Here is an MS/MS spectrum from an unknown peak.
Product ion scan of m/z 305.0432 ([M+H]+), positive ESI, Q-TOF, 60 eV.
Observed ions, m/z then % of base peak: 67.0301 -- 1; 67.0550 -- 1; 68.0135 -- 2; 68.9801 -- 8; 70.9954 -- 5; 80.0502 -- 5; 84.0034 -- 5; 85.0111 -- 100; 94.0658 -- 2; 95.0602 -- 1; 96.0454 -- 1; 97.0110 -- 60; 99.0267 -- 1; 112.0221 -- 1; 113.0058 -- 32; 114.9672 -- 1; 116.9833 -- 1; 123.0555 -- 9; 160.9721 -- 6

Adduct [M+H]+ -> M = 305.0432 - 1.0073 = 304.0359 Da
Elemental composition C11H13FN2O3S2 (+2.5 ppm, RDBE 6), picked from 75 formulas within 10 ppm.
The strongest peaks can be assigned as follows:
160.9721 C5H5O2S2+, loss of C6H9FN2O
123.0555 C6H7N2O+, loss of C5H7FO2S2
97.0110 C5H5S+, loss of C6H9FN2O3S
85.0111 C4H5S+, loss of C7H9FN2O3S
84.0034 C4H4S+, loss of C7H10FN2O3S
Each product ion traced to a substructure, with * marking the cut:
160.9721 *S(=O)(=O)c1sccc1C
123.0555 *Nc1cc(C(*)(C)C)on1
97.0110 *c1sccc1C
85.0111 *c1ccsc1*
Correct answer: Cc1ccsc1S(=O)(=O)Nc1cc(C(C)(C)F)on1 with formula C11H13FN2O3S2
